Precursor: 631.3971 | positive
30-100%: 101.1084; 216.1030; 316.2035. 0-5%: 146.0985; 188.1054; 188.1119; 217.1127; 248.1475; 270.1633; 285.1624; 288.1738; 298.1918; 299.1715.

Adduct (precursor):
[2M+H]+
Elemental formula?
C18H25N3O2
Ion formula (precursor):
C36H51N6O4+
Peak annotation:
316.2035 C18H26N3O2+; 216.1030 C13H14NO2+; 101.1084 C5H13N2+
Resolved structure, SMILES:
Cc1ccc(N2CCC(C(=O)N(C)C3CCNC3)C2=O)cc1C
Can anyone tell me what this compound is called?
1-(3,4-dimethylphenyl)-N-methyl-2-oxo-N-(pyrrolidin-3-yl)pyrrolidine-3-carboxamide
Instrument:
Bruker timsTOF Pro 2
Collision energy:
60 eV
Collision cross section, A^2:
262.7
